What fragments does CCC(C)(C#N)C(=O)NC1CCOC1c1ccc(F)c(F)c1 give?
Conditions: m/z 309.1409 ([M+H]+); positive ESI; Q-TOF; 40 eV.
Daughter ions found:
+++ (30-100%): 127.0363; 165.0517. ++ (5-30%): 82.0652; 115.0554; 120.0687; 133.0443; 141.0146; 145.0450; 181.0709; 182.0785. + (0-5%): 151.0369.
Ion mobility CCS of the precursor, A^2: 171.8
